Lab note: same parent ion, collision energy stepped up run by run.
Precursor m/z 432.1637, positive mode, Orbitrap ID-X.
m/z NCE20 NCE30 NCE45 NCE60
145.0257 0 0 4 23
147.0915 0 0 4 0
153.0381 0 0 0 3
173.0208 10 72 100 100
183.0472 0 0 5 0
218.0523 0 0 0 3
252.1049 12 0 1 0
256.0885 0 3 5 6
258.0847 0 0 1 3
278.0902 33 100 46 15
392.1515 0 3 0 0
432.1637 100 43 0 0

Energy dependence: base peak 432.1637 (C21H21F3N5O2+) at low CE -> 173.0208 (C8H4F3O+) at high CE.
1. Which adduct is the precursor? [M+H]+
2. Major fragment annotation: 278.0902 C14H11F3N3+, 173.0208 C8H4F3O+, 145.0257 C7H4F3+
3. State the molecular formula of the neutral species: C21H20F3N5O2
4. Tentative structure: CC(C)c1cc(=O)nc(-n2nc(C3CC3)cc2NC(=O)c2ccccc2C(F)(F)F)[nH]1
